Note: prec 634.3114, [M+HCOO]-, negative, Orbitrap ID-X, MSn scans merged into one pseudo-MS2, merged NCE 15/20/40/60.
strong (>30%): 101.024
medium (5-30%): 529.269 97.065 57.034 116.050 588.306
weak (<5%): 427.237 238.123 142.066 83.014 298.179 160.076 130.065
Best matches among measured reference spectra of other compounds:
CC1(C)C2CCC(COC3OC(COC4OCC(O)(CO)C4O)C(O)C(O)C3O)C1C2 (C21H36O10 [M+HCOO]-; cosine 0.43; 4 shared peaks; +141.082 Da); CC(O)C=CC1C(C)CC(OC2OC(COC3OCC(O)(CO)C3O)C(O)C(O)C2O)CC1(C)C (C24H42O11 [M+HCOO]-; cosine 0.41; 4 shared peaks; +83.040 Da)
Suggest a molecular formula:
C34H43N3O6
Assigned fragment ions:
588.306 C34H42N3O6-, 529.269 C32H37N2O5-, 427.237 C28H31N2O2-, 238.123 C16H16NO-, 142.066 C10H8N-, 116.050 C8H6N-, 97.065 C6H9O-
Structure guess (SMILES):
CC(=O)NC1CC(=O)C23C(=O)NC(Cc4c[nH]c5ccccc45)C2C(C)=C(C)C(O)C3C=CCC(C)C=C(C)C(O)C1O
